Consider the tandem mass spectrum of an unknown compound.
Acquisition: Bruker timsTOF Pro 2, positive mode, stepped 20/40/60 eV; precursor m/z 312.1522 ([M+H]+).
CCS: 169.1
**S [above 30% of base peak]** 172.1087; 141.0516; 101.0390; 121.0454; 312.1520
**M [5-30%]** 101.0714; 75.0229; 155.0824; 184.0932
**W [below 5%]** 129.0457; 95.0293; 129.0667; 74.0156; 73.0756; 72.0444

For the [M+H]+ case the neutral comes to 312.1522 - 1.0073 = 311.1449 Da.
Accurate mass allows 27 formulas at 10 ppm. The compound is C15H19F2N3O2 (+1.3 ppm, 7 rings plus double bonds).
Which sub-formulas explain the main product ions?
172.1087 C7H14N3O2+, loss of C8H6F2
141.0516 C8H7F2+, loss of C7H13N3O2
101.0714 C4H9N2O+, loss of C11H11F2NO
101.0390 C8H5+, loss of C7H15F2N3O2
75.0229 C6H3+, loss of C9H17F2N3O2
Spectrum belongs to 4-(2-{[1-(2,5-difluorophenyl)ethyl](methyl)amino}acetyl)piperazin-2-one (C15H19F2N3O2); structure given as CC(c1cc(F)ccc1F)N(C)CC(=O)N1CCNC(=O)C1.
